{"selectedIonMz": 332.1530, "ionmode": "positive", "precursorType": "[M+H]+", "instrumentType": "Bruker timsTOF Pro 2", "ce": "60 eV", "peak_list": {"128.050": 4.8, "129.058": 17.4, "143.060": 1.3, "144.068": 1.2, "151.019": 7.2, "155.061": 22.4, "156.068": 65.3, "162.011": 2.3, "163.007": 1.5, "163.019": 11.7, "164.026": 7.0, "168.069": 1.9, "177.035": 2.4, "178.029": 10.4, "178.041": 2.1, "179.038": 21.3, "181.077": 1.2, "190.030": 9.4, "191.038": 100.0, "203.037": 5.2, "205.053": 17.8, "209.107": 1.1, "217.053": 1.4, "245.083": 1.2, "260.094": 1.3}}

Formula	C18H22ClN3O
Fragments	191.038 C10H8ClN2+; 156.068 C10H8N2+; 155.061 C10H7N2+
Groups	amide, benzene ring, pyridine, piperidine, aryl chloride
Smiles	CCCC(=O)NC1CCN(c2ccnc3cc(Cl)ccc23)CC1
Name	N-[1-(7-chloroquinolin-4-yl)piperidin-4-yl]butanamide
